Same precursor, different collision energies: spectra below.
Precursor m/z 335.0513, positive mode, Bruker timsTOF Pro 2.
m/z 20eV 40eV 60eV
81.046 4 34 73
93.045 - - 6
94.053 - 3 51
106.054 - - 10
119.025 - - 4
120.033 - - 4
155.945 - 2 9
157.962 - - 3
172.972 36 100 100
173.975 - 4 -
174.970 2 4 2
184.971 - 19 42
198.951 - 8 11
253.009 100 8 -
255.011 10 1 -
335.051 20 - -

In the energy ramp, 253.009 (C9H10BrN4+) starts as the base peak and 172.972 (C5H6BrN2+) ends as it.
Q: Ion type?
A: [M+H]+
Q: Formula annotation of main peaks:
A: 253.009 C9H10BrN4+, 198.951 C6H4BrN2O+, 184.971 C6H6BrN2+, 172.972 C5H6BrN2+, 81.046 C4H5N2+
Q: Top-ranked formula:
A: C14H15BrN4O
Q: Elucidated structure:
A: O=C(CC1CC1)N(Cc1ncc[nH]1)c1cncc(Br)c1
